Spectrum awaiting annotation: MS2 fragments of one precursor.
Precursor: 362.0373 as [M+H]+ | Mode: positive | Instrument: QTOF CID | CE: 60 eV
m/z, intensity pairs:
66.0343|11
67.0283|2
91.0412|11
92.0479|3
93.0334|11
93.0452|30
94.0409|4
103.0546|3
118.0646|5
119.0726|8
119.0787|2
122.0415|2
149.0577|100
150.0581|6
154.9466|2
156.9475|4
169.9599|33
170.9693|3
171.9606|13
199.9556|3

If [M+H]+ is correct, the neutral compound is 362.0373 - 1.0073 = 361.0300 Da.
Allowing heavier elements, C13H12BrN7O fits at +3.7 ppm (RDBE 11).
The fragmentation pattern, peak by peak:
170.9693 C6H6BrN+, loss of C7H7N6O
169.9599 C6H5BrN+, loss of C7H8N6O
149.0577 C5H5N6+, loss of C8H8BrNO
119.0726 C8H9N+, loss of C5H4BrN6O
118.0646 C8H8N+, loss of C5H5BrN6O
91.0412 C6H5N+, loss of C7H8BrN6O
Possible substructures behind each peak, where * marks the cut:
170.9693 *Nc1ccc(Br)cc1
169.9599 *Nc1ccc(Br)cc1
149.0577 *CNc1ccc2nnnn2n1
91.0412 *Nc1ccc(*)cc1
This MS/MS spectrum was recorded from O=C(CCNc1ccc2nnnn2n1)Nc1ccc(Br)cc1, which has the formula C13H12BrN7O.
